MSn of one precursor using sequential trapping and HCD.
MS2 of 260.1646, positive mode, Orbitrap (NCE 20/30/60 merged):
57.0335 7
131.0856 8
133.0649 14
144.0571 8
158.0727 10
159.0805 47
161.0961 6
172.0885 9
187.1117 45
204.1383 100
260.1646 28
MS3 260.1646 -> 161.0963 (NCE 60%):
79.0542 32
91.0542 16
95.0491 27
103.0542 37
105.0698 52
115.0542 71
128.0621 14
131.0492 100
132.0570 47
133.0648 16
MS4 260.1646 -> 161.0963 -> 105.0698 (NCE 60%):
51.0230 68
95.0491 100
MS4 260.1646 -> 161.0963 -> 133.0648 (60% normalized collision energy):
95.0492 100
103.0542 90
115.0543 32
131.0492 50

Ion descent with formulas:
C16H22NO2+ -(C5H9NO)-> C11H13O+ -(C3H4O)-> C8H9+
C16H22NO2+ -(C5H9NO)-> C11H13O+ -(C2H4)-> C9H9O+
Adduct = [M+H]+
Formula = C16H21NO2
Name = Ramelteon
Smiles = CCC(=O)NCCC1CCc2ccc3c(c21)CCO3
